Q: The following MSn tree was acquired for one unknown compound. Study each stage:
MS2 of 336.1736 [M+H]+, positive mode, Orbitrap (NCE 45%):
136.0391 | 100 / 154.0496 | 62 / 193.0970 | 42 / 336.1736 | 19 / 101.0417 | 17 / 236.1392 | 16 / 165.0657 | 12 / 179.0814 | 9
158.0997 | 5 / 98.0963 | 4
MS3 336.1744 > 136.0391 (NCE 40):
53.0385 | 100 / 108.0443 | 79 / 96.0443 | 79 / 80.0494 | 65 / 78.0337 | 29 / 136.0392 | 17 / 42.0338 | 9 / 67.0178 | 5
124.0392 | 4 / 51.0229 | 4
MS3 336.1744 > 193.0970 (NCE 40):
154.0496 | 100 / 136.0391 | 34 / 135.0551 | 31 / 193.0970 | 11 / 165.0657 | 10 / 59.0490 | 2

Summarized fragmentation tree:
C17H26N3O2S+ -(C10H20N2S)-> C7H6NO2+
C17H26N3O2S+ -(C7H13NS)-> C10H13N2O2+
Elemental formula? C17H25N3O2S. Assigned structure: Cn1cccc(C(=O)N2CCCN(C3CCSCC3)CC2)c1=O.
